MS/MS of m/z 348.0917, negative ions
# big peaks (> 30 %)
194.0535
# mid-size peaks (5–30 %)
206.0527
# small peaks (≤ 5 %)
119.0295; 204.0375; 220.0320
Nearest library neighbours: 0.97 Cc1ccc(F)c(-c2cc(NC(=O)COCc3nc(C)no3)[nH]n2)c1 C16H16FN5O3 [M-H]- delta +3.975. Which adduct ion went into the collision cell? [M-H]-. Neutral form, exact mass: 349.0986. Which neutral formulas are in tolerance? C9H21ClFN5O4S (+0.8 ppm), C15H13F2N5O3 (+0.9 ppm), C13H15F4N5S (+1.6 ppm), C15H16ClF4N3 (+6.0 ppm), C13H12F5N5O (+7.9 ppm); 86 CHNOPSFCl formulas within 10 ppm. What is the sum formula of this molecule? C15H13F2N5O3. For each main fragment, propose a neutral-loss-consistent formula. 206.0527 C10H6F2N3-; 194.0535 C9H6F2N3-. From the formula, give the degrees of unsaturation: 11. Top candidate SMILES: Cc1noc(COCC(=O)Nc2cc(-c3cccc(F)c3F)n[nH]2)n1. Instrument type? Bruker timsTOF Pro 2. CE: 40 eV. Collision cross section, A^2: 196.4.
